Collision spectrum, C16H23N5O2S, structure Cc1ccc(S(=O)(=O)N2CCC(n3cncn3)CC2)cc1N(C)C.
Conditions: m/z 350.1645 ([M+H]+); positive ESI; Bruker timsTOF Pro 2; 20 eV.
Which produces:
m/z 82.065 , 3 <C5H8N+>; 134.097 , 18 <C9H12N+>; 198.059 , 7 <C9H12NO2S+>; 227.085 , 30 <C10H15N2O2S+>; 281.132 , 100 <C14H21N2O2S+>; 283.130 , 8; 350.165 , 77 <C16H24N5O2S+>
Ion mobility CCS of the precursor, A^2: 183.3
